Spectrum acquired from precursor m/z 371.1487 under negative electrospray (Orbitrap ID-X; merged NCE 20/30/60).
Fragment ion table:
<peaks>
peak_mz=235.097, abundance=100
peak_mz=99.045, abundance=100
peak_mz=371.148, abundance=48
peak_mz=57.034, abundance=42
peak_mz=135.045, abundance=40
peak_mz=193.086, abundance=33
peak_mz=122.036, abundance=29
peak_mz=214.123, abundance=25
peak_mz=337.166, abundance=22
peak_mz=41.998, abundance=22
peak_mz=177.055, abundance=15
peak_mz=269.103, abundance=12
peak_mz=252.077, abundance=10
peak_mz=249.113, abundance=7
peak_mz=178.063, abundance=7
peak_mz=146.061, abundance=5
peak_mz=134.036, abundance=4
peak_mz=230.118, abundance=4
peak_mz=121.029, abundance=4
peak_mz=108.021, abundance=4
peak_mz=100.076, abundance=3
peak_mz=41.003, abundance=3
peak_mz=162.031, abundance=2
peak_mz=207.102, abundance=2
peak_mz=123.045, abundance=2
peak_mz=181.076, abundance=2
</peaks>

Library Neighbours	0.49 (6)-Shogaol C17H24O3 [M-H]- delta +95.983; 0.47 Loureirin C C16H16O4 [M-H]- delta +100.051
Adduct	[M-H]-
Formula	C21H24O6
Fragments	235.097 C13H15O4-; 99.045 C5H7O2-; 57.034 C3H5O-
Class	Linear diarylheptanoids
Np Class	Shikimates and Phenylpropanoids; Diarylheptanoids
Name	Tetrahydrocurcumin
Smiles	COc1cc(CCC(=O)CC(=O)CCc2ccc(O)c(OC)c2)ccc1O
Reported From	Curcuma longa
